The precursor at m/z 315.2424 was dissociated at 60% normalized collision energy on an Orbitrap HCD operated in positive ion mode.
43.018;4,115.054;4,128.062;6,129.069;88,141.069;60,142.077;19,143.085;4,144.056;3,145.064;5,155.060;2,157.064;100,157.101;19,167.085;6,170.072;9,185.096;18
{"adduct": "[M+H]+", "formula": "C20H30N2O", "groups": "secondary amine, tertiary amine, benzene ring", "name": "N-[3-(diethylamino)propyl]-N-[(2-ethoxy-1-naphthyl)methyl]amine", "smiles": "N(CC)(CC)CCCNCc1c(OCC)ccc2ccccc12"}
